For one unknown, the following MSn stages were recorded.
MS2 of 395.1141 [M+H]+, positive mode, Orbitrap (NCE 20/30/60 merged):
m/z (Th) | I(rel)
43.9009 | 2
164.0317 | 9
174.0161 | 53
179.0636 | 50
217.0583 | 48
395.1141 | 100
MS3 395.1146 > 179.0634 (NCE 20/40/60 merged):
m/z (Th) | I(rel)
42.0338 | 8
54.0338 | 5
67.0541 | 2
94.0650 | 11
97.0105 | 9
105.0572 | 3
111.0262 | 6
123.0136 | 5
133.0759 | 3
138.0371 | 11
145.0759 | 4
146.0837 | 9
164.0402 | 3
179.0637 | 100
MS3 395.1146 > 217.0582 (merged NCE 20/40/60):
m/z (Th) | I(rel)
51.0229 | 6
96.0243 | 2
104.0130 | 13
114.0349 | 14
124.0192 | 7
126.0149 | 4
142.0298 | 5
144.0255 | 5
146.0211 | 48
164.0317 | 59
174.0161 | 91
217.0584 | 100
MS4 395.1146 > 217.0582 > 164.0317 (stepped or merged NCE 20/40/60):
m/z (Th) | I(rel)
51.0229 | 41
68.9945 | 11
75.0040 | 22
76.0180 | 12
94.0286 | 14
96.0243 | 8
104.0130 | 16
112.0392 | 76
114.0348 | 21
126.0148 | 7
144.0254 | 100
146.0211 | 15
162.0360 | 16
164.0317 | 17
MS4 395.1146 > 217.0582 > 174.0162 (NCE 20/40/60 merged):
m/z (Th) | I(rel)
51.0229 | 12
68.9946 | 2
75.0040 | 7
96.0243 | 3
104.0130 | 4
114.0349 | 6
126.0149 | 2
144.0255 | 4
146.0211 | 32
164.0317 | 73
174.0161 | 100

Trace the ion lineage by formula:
C18H18F3N4OS+ -(C9H7F3N2O)-> C9H11N2S+
C18H18F3N4OS+ -(C9H10N2S)-> C9H8F3N2O+ -(C2H5N)-> C7H3F3NO+
Formula: C18H17F3N4OS
Smiles: Cc1nn(CCNC(=O)c2ccc(C(F)(F)F)nc2)c(C)c1-c1ccsc1
